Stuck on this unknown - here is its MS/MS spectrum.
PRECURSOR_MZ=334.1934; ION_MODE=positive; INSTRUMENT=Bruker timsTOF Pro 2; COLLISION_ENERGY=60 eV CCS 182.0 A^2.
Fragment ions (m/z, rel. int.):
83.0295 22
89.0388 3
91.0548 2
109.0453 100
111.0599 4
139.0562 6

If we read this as [M+H]+, the neutral should be 334.1934 - 1.0073 = 333.1861 Da.
Of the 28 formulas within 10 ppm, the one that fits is C18H24FN3O2 (+2.6 ppm, RDBE 8).
Going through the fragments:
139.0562 C8H8FO+, loss of C10H17N3O
111.0599 C7H8F+, loss of C11H17N3O2
109.0453 C7H6F+, loss of C11H19N3O2; fluorobenzyl
83.0295 C5H4F+, loss of C13H21N3O2
Interpreted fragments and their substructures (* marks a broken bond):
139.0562 *Cc1cc(F)ccc1OC
111.0599 *Cc1cc(F)ccc1*
109.0453 *Cc1cc(F)ccc1*
ID: COc1ccc(F)cc1CN1CCC(c2ccnn2CCO)CC1  FORMULA: C18H24FN3O2
